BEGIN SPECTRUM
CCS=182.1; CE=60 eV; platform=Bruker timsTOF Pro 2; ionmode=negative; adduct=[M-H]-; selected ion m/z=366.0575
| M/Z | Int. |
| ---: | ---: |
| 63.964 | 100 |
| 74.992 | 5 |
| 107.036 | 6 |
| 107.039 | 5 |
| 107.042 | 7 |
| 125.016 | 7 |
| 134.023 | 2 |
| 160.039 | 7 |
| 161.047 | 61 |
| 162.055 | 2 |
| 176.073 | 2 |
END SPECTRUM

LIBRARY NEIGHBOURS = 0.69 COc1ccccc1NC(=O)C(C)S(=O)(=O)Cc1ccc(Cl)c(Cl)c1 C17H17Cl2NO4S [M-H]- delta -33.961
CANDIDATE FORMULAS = C17H18ClNO4S (+0.7 ppm), C10H12ClF6N5O (+3.6 ppm), C17H19Cl2N3S (-7.9 ppm), C19H6FN7O (+8.1 ppm); 139 CHNOPSFCl formulas within 10 ppm
FORMULA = C17H18ClNO4S
FRAGMENTS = 161.047 C9H7NO2-; 160.039 C9H6NO2-; 125.016 C7H6Cl-; 107.042 C3H9NOS-; 74.992 C2H3OS-; 63.964 O2S-
RDBE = 9
SMILES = COc1ccccc1NC(=O)C(C)S(=O)(=O)Cc1cccc(Cl)c1
NAME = 2-[(3-chlorophenyl)methanesulfonyl]-N-(2-methoxyphenyl)propanamide
